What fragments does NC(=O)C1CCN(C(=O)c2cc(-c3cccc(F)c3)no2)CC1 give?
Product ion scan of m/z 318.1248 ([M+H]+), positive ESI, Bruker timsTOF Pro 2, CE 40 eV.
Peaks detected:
84.0807=9 (C5H10N+), 95.0294=8 (C6H4F+), 134.0405=18 (C8H5FN+),
162.0356=100 (C9H5FNO+), 190.0301=4 (C10H5FNO2+)
Ion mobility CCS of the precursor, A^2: 176.5
